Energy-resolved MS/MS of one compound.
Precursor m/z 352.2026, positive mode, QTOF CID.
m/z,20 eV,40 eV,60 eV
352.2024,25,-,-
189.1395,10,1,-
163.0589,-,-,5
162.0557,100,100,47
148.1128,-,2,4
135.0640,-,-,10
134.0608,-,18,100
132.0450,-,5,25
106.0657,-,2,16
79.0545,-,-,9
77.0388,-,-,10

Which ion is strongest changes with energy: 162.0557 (C9H8NO2+) at the low end, 134.0608 (C8H8NO+) at the high end.
Q: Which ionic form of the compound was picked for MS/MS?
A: [M+H]+
Q: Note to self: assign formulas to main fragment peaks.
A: 162.0557 C9H8NO2+; 134.0608 C8H8NO+; 132.0450 C8H6NO+; 106.0657 C7H8N+
Q: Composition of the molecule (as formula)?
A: C21H25N3O2
Q: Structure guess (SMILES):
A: Cc1ccc(C)c(N2CCN(Cc3ccc4c(c3)NC(=O)CO4)CC2)c1
